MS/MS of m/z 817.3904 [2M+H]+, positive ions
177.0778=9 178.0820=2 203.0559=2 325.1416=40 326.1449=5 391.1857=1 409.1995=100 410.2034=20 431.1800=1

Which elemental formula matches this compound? C21H24N6O3. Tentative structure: Cc1ccc(NC(=O)C(C)(C)C)cc1NC(=O)c1cnn(-c2ccc(=O)[nH]n2)c1C. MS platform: Bruker timsTOF Pro 2. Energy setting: stepped 20/40/60 eV. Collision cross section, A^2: 287.5.
